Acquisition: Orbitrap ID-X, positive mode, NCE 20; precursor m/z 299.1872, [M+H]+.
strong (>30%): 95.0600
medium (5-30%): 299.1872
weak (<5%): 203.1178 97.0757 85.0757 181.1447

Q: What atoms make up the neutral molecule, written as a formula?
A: C17H22N4O
Q: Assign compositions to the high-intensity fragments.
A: 95.0600 C5H7N2+
Q: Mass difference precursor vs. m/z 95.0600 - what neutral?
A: C12H16N2O
Q: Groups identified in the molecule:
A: amide; tertiary amine; benzene ring; piperazine; pyrazole
Q: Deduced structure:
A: N1(C(=O)Cc2ccccc2)CCN(Cc2ccnn2C)CC1
